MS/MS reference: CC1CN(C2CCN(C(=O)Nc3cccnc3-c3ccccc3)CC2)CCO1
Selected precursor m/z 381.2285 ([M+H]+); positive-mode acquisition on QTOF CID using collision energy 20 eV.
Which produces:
strong (>30%): 185.1652 [C10H21N2O+] 197.0719 [C12H9N2O+] 211.1441 [C11H19N2O2+] 381.2290 [C22H29N4O2+]
medium (5-30%): 140.1073 [C8H14NO+] 183.1129 [C9H15N2O2+] 280.1454 [C17H18N3O+]
weak (<5%): 84.0812 [C5H10N+]
CCS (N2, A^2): 184.4
